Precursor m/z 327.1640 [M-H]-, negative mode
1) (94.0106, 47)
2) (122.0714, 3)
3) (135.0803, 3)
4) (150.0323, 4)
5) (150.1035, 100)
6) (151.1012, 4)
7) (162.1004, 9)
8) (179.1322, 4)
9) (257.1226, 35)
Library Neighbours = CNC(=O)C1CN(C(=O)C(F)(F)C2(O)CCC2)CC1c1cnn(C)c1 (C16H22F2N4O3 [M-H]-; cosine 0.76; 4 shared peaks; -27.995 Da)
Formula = C15H22F2N4O2
Smiles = CCc1nc(C2CCN(C(=O)C(F)(F)C3(O)CCC3)CC2)n[nH]1
Instrument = Bruker timsTOF Pro 2
Collision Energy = 40 eV
Ccs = 195.8
